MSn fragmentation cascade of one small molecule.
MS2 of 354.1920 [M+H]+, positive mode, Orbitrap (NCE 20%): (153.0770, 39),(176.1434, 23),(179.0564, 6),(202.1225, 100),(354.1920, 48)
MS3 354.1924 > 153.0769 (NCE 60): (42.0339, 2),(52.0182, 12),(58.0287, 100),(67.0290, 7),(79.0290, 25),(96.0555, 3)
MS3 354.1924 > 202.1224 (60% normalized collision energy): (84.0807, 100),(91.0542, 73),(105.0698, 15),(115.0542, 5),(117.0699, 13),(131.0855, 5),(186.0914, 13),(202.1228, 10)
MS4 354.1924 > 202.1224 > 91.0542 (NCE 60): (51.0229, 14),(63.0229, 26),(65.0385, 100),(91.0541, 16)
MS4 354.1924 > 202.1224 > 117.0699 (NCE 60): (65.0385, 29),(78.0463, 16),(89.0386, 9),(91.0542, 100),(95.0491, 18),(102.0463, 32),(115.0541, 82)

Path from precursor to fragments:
C19H24N5O2+ -(C13H15NO)-> C6H9N4O+
C19H24N5O2+ -(C6H8N4O)-> C13H16NO+ -(C6H9NO)-> C7H7+
C19H24N5O2+ -(C6H8N4O)-> C13H16NO+ -(C4H7NO)-> C9H9+
What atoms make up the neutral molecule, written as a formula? C19H23N5O2
Which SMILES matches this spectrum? CNC(=O)c1ccc(NC(=O)N2CCCC2(C)Cc2ccccc2)nn1
